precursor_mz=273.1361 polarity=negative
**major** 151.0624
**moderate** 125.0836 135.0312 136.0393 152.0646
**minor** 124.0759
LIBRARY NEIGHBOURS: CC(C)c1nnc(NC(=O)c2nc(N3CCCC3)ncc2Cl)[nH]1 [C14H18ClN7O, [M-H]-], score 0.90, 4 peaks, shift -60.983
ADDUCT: [M-H]-
CANDIDATE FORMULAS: C6H20ClFN8O (+0.4 ppm), C14H18N4O2 (+1.5 ppm), C11H19FN4O3 (-2.7 ppm), C12H23N2O3P (-4.6 ppm), C9H19ClN8 (+4.6 ppm); 12 CHNOPSFCl formulas within 10 ppm
FORMULA: C14H18N4O2
SMILES: COC(C(=O)Nc1nnc(C(C)C)[nH]1)c1ccccc1
INSTRUMENT: Bruker timsTOF Pro 2
COLLISION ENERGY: 40 eV
CCS: 171.2
